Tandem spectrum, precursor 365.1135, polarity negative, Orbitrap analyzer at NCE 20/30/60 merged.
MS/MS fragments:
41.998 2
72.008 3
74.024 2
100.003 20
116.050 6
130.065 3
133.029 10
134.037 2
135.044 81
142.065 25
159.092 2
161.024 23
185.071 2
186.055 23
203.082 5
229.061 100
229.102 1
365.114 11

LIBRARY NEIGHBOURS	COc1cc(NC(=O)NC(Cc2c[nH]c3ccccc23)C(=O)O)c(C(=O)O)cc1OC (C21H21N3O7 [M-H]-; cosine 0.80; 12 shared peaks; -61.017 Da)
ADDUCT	[M-H]-
FORMULA	C20H18N2O5
FRAGMENTS	229.061 C12H9N2O3-, 186.055 C11H8NO2-, 161.024 C9H5O3-, 142.065 C10H8N-, 135.044 C8H7O2-
CLASS	Carboxylic acids and derivatives
GROUPS	carboxylic acid; amide; phenol; benzene ring; indole
SMILES	O=C(C=Cc1ccc(O)c(O)c1)NC(Cc1c[nH]c2ccccc12)C(=O)O
NAME	N-Caffeoyltryptophan
